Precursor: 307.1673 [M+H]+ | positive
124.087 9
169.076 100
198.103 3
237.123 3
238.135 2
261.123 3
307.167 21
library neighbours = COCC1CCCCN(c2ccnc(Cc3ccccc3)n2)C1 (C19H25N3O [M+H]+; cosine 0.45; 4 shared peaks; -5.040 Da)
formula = C17H18N6
fragments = 198.103 C12H12N3+, 169.076 C11H9N2+, 124.087 C6H10N3+
groups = tertiary amine; benzene ring; pyrimidine
smiles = c1ncc(-c2ccc(CN3CC(Cn4cncn4)C3)cc2)cn1
instrument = Orbitrap ID-X
collision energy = NCE 30
